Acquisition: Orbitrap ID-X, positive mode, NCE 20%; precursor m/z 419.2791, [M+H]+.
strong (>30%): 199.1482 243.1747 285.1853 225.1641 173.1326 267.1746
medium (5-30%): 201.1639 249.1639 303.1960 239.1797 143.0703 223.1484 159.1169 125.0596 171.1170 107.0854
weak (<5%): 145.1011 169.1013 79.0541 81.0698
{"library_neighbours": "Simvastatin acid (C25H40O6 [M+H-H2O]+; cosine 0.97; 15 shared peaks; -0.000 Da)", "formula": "C25H38O5", "fragments": "285.1853 C19H25O2+, 267.1746 C19H23O+, 249.1639 C19H21+, 243.1747 C17H23O+, 225.1641 C17H21+, 201.1639 C15H21+, 199.1482 C15H19+, 173.1326 C13H17+", "class": "Organoheterocyclic compounds / Lactones", "np_class": "Polyketides; Cyclic polyketides", "groups": "ester, lactone, alcohol", "smiles": "CCC(C)(C)C(=O)OC1CC(C)C=C2C=CC(C)C(CCC3CC(O)CC(=O)O3)C21", "name": "simvastatin", "reported_from": "Neosartorya udagawae, Aspergillus udagawae"}
